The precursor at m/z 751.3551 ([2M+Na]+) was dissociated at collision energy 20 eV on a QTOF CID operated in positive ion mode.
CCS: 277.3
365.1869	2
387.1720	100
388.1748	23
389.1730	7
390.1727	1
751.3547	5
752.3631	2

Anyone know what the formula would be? C19H28N2O3S
